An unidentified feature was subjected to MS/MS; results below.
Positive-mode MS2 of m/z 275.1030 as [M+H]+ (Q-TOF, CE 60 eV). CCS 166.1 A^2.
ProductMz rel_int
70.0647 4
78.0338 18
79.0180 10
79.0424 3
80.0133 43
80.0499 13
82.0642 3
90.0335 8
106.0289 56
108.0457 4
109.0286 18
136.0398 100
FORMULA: C14H14N2O4
SMILES: Cc1noc(C)c1CC(=O)Nc1ccc2c(c1)OCO2
